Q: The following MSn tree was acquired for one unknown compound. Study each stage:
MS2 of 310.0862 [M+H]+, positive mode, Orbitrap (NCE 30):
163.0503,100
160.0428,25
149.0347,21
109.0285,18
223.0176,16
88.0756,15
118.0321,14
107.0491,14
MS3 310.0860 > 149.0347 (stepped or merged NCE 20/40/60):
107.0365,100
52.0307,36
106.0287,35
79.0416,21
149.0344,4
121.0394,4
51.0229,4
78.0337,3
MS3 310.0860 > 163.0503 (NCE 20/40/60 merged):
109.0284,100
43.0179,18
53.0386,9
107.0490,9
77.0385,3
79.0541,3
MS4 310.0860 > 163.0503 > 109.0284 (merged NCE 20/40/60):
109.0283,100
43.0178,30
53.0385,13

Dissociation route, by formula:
C13H16N3O4S+ -(C6H11NO2S)-> C7H5N2O2+
Suggest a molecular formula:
C13H15N3O4S
Identify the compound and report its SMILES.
Cc1occc1-c1nnc(SCC(=O)N2CCOCC2)o1
